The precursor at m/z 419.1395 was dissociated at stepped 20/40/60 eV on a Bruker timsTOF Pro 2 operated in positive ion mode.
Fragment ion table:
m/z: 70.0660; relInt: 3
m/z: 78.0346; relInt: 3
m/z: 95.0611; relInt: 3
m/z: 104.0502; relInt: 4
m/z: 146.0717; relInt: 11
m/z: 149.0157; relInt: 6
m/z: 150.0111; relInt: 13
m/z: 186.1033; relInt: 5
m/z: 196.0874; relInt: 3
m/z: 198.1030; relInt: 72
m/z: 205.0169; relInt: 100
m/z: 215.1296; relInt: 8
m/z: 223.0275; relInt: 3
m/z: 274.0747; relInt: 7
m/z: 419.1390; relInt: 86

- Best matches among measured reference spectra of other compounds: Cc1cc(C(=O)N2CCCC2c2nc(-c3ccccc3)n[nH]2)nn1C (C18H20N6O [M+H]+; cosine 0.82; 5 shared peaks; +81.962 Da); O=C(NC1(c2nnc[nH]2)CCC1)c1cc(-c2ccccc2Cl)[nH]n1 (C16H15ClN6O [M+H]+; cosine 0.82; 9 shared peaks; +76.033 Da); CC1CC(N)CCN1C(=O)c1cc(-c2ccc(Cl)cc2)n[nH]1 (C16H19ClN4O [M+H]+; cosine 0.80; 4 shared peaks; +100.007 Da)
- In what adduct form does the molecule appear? [M+H]+
- Candidate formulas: C19H20ClFN6O2 (+0.5 ppm), C22H19ClN6O (+3.2 ppm), C28H16F2N2 (+9.7 ppm); 205 CHNOPSFCl formulas within 10 ppm
- Give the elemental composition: C22H19ClN6O
- Key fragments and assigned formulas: 274.0747 C14H13ClN3O+, 215.1296 C12H15N4+, 205.0169 C10H6ClN2O+, 198.1030 C12H12N3+, 146.0717 C8H8N3+
- Diagnostic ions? 70.0660 = pyrrolinium (proline/pyrrolidine immonium)
- Canonical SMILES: c1ccc(Cl)c(-c2cc(C(=O)N3CCCC3c3nc(-c4ccccc4)n[nH]3)n[nH]2)c1
